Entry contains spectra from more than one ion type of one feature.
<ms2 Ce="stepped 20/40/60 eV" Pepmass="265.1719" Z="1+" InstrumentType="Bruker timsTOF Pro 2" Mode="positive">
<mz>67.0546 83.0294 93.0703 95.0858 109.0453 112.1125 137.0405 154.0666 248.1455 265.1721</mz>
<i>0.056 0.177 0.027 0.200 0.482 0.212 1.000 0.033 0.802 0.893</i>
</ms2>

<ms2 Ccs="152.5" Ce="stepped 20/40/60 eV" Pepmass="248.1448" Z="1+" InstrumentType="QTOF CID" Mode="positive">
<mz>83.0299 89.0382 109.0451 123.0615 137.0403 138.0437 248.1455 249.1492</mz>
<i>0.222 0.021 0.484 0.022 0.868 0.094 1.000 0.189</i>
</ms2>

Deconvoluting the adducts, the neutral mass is 264.1646 from 265.1719 as [M+H]+; 264.1641 from 248.1448 as [M+H-NH3]+.
Question: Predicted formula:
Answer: C15H21FN2O
Question: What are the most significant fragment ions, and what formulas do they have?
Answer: from the [M+H]+ precursor, 248.1455 C15H19FNO+; 137.0405 C8H6FO+; 112.1125 C7H14N+; 109.0453 C7H6F+; 95.0858 C7H11+
Question: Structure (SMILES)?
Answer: Cc1ccc(F)c(C(=O)N2CCCC(C)C2CN)c1
Question: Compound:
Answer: 1-[1-(2-fluoro-5-methylbenzoyl)-3-methylpiperidin-2-yl]methanamine
